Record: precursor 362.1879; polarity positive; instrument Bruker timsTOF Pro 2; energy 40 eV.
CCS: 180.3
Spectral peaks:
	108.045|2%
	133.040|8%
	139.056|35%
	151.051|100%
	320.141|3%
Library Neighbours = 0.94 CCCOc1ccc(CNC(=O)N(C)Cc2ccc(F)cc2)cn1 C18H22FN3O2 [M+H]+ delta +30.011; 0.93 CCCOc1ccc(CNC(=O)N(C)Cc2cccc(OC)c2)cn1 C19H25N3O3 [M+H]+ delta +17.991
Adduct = [M+H]+
Neutral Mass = 361.1802
Formula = C19H24FN3O3
Fragments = 139.056 C8H8FO+; 133.040 C7H5N2O+
Name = 1-[(3-fluoro-4-methoxyphenyl)methyl]-1-methyl-3-[(6-propoxypyridin-3-yl)methyl]urea
Smiles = CCCOc1ccc(CNC(=O)N(C)Cc2ccc(OC)c(F)c2)cn1
